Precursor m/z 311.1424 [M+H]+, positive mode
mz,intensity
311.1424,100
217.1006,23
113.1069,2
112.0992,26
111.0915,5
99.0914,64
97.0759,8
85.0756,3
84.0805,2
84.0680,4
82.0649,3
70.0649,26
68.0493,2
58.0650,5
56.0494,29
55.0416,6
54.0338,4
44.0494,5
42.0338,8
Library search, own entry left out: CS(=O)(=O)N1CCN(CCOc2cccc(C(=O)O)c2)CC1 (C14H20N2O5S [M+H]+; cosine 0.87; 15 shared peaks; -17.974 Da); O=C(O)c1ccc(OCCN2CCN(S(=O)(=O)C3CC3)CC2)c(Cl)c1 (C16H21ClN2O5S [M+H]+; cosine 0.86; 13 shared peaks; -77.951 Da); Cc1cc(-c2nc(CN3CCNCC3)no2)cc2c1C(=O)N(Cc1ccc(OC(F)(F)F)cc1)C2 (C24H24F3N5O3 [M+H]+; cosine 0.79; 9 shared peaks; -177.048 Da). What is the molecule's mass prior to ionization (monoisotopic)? 310.1351. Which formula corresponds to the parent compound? C15H22N2O3S. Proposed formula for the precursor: C15H23N2O3S+. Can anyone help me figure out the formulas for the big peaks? 99.0914 C5H11N2+; 70.0649 C4H8N+; 56.0494 C3H6N+. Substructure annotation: tertiary amine, sulfonamide, benzene ring, piperazine. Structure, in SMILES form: O=S(=O)(C1CC1)N1CCN(CCOc2ccccc2)CC1. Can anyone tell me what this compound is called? 1-(cyclopropanesulfonyl)-4-(2-phenoxyethyl)piperazine. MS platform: Orbitrap ID-X, MSn scans merged into one pseudo-MS2. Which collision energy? merged NCE 20/40/45/60.
